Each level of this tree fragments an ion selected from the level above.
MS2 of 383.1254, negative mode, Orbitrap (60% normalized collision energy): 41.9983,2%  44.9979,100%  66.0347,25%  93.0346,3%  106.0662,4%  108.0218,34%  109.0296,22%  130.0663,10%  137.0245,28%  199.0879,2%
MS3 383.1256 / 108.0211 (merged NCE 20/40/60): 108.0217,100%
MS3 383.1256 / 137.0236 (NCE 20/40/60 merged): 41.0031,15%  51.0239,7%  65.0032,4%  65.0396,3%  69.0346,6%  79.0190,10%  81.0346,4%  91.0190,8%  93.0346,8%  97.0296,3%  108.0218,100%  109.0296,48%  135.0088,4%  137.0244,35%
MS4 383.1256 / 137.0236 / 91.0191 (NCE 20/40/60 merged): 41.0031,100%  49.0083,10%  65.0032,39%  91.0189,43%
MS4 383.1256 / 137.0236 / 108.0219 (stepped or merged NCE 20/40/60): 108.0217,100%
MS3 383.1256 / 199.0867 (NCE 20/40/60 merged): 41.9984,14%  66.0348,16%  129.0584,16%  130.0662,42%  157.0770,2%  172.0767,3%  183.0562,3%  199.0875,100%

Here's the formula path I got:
C20H19N2O6-, minus C14H15N2O4 gives C6H4O2-
C20H19N2O6-, minus C13H14N2O3 gives C7H5O3-, minus CH2O2 gives C6H3O-
C20H19N2O6-, minus C13H14N2O3 gives C7H5O3-, minus CHO gives C6H4O2-
C20H19N2O6-, minus C8H8O5 gives C12H11N2O-
Adduct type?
[M+HCOO]-
Give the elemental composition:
C19H18N2O4
Best-matching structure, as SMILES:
Cc1ccccc1NC(=O)NCC#CCOc1ccc2c(c1)OCO2
